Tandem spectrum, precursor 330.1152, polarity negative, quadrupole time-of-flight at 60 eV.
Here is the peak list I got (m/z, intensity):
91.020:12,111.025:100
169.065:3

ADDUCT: [M-H]-
FORMULA: C18H18FNO4
FRAGMENTS: 111.025 C6H4FO-
GROUPS: carboxylic acid; tertiary amine; benzene ring; aryl fluoride
SMILES: O=C(O)C1c2ccccc2OCCN1CCOc1ccccc1F
